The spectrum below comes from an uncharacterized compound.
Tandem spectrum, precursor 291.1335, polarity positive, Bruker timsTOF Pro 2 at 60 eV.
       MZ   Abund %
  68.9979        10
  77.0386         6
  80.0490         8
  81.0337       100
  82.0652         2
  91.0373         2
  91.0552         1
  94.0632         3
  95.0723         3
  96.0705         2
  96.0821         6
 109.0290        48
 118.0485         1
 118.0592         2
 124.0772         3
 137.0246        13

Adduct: [M+H]+
Formula: C15H18N2O4
Smiles: Cc1noc(C)c1C(C)CNC(=O)c1cc(O)cc(O)c1
